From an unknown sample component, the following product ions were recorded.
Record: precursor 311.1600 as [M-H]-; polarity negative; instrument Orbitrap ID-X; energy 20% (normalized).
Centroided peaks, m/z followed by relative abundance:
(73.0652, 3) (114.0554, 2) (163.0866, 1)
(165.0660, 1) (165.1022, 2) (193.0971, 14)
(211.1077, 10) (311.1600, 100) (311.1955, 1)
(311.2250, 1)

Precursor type [M-H]-; M(neutral) = 311.1600 + 1.0073 = 312.1673 Da.
Mass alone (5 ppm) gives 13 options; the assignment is C15H24N2O5, error -4.0 ppm, RDBE 5.
The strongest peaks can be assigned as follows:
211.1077 C10H15N2O3-, loss of C5H8O2 (Boc group as isobutene + CO2)
193.0971 C10H13N2O2-, loss of C5H10O3
Structural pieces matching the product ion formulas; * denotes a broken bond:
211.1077 *N1CCCC1C(=O)N1CCCC1C(=O)O
Solution: Boc-Pro-Pro-OH (C15H24N2O5), SMILES CC(C)(C)OC(=O)N1CCCC1C(=O)N1CCCC1C(=O)O.
